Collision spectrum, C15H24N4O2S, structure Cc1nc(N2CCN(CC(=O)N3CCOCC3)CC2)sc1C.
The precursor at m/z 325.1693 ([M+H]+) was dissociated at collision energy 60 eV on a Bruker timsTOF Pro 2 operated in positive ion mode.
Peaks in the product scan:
{"mass_to_charge": [155.065, 129.049, 87.026, 82.065, 80.050, 141.049, 128.054, 153.049, 181.080, 100.076, 102.038, 114.038, 167.065, 127.033, 67.042, 70.065, 85.011, 139.033, 128.041, 157.061], "height": [100, 53, 41, 30, 25, 24, 18, 16, 15, 11, 10, 10, 9, 6, 6, 6, 6, 5, 5, 5], "annotation": ["C7H11N2S+", "C5H9N2S+", "", "C5H8N+", "C5H6N+", "C6H9N2S+", "", "C7H9N2S+", "C9H13N2S+", "C5H10NO+", "", "C5H8NS+", "C8H11N2S+", "C5H7N2S+", "C4H5N+", "C4H8N+", "", "C6H7N2S+", "C5H8N2S+", ""]}
